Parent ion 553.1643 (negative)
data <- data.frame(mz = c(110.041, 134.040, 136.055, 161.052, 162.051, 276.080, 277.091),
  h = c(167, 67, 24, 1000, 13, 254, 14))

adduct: [2M-H]-
formula: C13H12FN3O3
fragments: 276.080 C13H11FN3O3-, 161.052 C9H6FN2-
name: (2S)-2-{[1-(3-fluorophenyl)-1H-pyrazol-3-yl]formamido}propanoic acid
smiles: CC(NC(=O)c1ccn(-c2cccc(F)c2)n1)C(=O)O
instrument: Bruker timsTOF Pro 2
collision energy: 60 eV
ccs: 220.8
